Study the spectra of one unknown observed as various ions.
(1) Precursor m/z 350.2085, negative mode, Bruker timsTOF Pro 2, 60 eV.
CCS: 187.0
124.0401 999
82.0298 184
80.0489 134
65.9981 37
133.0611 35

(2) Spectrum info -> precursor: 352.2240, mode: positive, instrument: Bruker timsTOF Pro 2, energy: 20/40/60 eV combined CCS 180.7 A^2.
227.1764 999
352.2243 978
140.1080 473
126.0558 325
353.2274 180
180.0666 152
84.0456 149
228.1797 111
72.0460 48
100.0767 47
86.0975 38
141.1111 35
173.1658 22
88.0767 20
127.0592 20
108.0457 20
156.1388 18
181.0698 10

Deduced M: 351.2158 from 350.2085 as [M-H]-, 351.2167 from 352.2240 as [M+H]+.
Which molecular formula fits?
C18H29N3O4
Major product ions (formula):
from the [M-H]- precursor, 124.0401 C6H6NO2-, 82.0298 C4H4NO-, 80.0489 C5H6N-
Annotated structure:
c1(C)cc(O)cc(=O)n1CCC(=O)NCC(C(C)C)N1CCOCC1
